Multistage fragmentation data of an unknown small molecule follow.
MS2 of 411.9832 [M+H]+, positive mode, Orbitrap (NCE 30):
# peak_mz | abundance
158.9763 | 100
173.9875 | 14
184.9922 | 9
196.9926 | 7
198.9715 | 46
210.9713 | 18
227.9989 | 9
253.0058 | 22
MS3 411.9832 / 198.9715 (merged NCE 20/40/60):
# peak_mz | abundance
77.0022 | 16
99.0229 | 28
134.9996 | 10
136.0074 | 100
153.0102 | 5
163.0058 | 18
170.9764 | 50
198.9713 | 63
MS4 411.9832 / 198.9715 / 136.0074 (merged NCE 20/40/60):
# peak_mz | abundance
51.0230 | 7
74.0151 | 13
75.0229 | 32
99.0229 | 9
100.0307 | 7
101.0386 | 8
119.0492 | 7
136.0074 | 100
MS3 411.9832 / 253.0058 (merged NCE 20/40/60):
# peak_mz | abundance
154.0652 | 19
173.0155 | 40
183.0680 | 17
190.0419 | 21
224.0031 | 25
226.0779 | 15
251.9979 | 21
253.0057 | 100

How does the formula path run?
C19H14Cl4NO+, minus C10H9Cl2N gives C9H5Cl2O+, minus CClO gives C8H5Cl+
C19H14Cl4NO+, minus C7H5Cl2 gives C12H9Cl2NO+
formula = C19H13Cl4NO
smiles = O=C1C(=Cc2ccc(Cl)c(Cl)c2)CNCC1=Cc1ccc(Cl)c(Cl)c1
